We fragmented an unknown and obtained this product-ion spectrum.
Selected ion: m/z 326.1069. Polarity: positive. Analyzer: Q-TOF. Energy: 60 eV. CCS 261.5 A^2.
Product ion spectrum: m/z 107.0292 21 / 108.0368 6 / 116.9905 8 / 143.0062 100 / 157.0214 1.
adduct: [M+H]+
neutral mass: 325.0993
precursor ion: C15H18ClFN3O2+
fragments: 143.0062 C7H5ClF+; 108.0368 C7H5F+; 107.0292 C7H4F+
formula: C15H17ClFN3O2
rdbe: 8
groups: tertiary amine; benzene ring; morpholine; aryl fluoride; aryl chloride
smiles: Cc1noc(C2C(C)OCCN2Cc2cccc(Cl)c2F)n1
